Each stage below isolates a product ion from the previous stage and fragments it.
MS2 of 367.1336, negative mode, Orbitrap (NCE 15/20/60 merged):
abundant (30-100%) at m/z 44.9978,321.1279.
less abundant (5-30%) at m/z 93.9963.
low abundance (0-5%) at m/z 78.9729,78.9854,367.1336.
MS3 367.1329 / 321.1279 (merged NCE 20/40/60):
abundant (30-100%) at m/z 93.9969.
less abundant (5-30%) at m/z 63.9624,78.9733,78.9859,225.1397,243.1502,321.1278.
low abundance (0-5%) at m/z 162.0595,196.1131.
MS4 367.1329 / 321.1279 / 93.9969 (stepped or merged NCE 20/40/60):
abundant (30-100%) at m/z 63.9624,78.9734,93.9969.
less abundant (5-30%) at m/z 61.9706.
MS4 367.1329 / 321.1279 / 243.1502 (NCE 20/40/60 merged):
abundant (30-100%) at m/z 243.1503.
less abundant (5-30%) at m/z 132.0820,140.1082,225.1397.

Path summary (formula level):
C17H23N2O5S-, minus CH2O2 gives C16H21N2O3S-, minus C15H17NO gives CH4NO2S-
C17H23N2O5S-, minus CH2O2 gives C16H21N2O3S-, minus CH2O2S gives C15H19N2O-
Name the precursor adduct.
[M+HCOO]-
Chemical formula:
C16H22N2O3S
2D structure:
CS(=O)(=O)N1CCC(C(=O)NC2(c3ccccc3)CC2)CC1
